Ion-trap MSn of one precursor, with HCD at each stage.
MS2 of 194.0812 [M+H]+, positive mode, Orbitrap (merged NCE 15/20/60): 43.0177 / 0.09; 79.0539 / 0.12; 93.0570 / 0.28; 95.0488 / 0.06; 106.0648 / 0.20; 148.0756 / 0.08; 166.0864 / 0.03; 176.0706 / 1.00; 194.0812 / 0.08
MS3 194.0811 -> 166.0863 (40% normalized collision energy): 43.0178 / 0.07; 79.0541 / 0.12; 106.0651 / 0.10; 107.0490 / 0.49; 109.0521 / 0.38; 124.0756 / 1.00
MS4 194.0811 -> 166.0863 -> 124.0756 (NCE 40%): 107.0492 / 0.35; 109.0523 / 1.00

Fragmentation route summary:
C10H12NO3+ -(CO)-> C9H12NO2+ -(C2H2O)-> C7H10NO+
1. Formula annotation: C10H11NO3
2. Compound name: 5-acetamido-2-methylbenzoic acid
3. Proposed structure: CC(=O)Nc1ccc(C)c(C(=O)O)c1
